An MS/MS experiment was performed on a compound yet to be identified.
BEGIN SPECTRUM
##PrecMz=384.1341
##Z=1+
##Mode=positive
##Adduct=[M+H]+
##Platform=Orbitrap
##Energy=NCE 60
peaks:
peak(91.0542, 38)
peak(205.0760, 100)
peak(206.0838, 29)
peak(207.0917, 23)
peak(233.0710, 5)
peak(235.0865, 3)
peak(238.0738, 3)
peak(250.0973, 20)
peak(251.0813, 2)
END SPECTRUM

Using [M+H]+, the arithmetic 384.1341 - 1.0073 gives 383.1268 Da for M.
Got 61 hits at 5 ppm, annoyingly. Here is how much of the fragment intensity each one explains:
C23H17N3O3 -0.4 ppm, 100%
C13H15F2N9O3 +0.6 ppm, 100%
C16H22F4NO3P -1.4 ppm, 100%
C18H18ClN7O +1.8 ppm, 99%
C17H18N7O2P +2.3 ppm, 100%
Equal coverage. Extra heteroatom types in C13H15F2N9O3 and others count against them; C23H17N3O3 stands (-0.4 ppm, RDBE 17).
Peak-by-peak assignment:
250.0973 C15H12N3O+, loss of C8H6O2
233.0710 C15H9N2O+, loss of C8H9NO2
207.0917 C14H11N2+, loss of C9H7NO3
206.0838 C14H10N2+, loss of C9H8NO3
205.0760 C14H9N2+, loss of C9H9NO3
91.0542 C7H7+, loss of C16H11N3O3; benzyl/tropylium
Substructure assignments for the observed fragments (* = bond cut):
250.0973 *NC(=O)c1cc(-c2ccccn2)nc2ccccc12
233.0710 *C(=O)c1cc(-c2ccccn2)nc2ccccc12
207.0917 *c1cc(-c2ccccn2)nc2ccccc12
206.0838 *c1cc(-c2ccccn2)nc2ccccc12
Candidate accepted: O=C(NC(C(=O)O)c1ccccc1)c1cc(-c2ccccn2)nc2ccccc12, C23H17N3O3.
